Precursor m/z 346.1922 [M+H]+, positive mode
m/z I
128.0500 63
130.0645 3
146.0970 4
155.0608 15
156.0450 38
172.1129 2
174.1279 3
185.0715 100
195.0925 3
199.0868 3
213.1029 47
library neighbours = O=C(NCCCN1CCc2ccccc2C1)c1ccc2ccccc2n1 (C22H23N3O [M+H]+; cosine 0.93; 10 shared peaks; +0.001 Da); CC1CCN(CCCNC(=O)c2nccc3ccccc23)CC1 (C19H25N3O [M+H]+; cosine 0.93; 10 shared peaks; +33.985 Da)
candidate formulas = C22H23N3O (+2.3 ppm), C9H28ClN9OS (+6.7 ppm), C11H23N9O4 (-6.9 ppm), C15H30ClF2NO3 (-9.6 ppm); 37 CHNOPSFCl formulas within 10 ppm
formula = C22H23N3O
smiles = O=C(NCCCN1CCc2ccccc2C1)c1nccc2ccccc12
instrument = Bruker timsTOF Pro 2
collision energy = 40 eV
ccs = 181.4
